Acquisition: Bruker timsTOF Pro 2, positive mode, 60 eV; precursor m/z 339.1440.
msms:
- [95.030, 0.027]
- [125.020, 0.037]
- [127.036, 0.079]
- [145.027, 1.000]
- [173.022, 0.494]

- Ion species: [M+H]+
- Formula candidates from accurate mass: C15H22ClF3N2O (-1.6 ppm), C16H17F3N4O (+3.8 ppm), C18H23FO3S (+4.5 ppm), C14H22N6S2 (+5.9 ppm), C13H24ClFN4OS (+7.1 ppm); 55 CHNOPSFCl formulas within 10 ppm
- Elemental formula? C16H17F3N4O
- Main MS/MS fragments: 173.022 C8H4F3O+, 145.027 C7H4F3+, 125.020 C7H3F2+
- Compound: 1-[4-(difluoromethyl)-3-fluorobenzoyl]-3-[(1H-1,2,4-triazol-1-yl)methyl]piperidine
- Structure, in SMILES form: O=C(c1ccc(C(F)F)c(F)c1)N1CCCC(Cn2cncn2)C1
